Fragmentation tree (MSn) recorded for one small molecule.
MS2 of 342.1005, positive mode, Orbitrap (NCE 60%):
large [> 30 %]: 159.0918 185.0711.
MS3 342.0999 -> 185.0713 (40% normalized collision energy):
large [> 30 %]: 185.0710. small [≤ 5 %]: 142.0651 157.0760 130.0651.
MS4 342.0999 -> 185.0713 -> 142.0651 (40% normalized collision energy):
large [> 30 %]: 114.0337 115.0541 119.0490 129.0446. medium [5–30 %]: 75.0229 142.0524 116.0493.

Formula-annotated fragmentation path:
C18H17ClN3O2+ -(C7H8ClNO)-> C11H9N2O+ -(CHNO)-> C10H8N+
What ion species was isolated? [M+H]+
Elemental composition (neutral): C18H16ClN3O2
Q: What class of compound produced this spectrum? Quinolines and derivatives
Elucidated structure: COc1ccc(Cl)cc1NC(=O)Nc1cc(C)nc2ccccc12
